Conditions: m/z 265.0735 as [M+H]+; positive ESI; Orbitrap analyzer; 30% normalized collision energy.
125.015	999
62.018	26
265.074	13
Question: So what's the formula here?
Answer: C13H13ClN2O2
Question: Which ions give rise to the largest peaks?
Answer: 125.015 C7H6Cl+
Question: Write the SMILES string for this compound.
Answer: Cc1nn(Cc2ccccc2Cl)c(C)c1C(=O)O
